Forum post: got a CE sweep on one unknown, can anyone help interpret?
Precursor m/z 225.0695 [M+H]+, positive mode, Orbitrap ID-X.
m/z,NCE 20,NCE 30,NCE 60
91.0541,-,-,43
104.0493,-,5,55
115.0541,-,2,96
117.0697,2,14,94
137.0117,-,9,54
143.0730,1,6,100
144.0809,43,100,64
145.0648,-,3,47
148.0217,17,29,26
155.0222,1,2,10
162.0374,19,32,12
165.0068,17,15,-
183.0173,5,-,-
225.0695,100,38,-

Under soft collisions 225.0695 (C10H13N2O2S+) leads; under hard collisions 143.0730 (C10H9N+) leads.
Question: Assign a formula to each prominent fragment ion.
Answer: 162.0374 C9H8NS+, 148.0217 C8H6NS+, 144.0809 C10H10N+, 143.0730 C10H9N+, 117.0697 C9H9+, 115.0541 C9H7+, 104.0493 C7H6N+
Question: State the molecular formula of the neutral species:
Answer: C10H12N2O2S
Question: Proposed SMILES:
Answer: O=S1(=O)NC2CCCN2c2ccccc21
